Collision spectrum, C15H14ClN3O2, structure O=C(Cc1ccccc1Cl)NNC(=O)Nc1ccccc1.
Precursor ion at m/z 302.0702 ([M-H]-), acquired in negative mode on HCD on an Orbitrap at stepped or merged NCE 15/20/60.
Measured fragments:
41.9982 42 CNO-
125.0160 233 C7H6Cl-
183.0324 999 C8H8ClN2O-
209.0117 87 C9H6ClN2O2-
302.0697 119 C15H13ClN3O2-
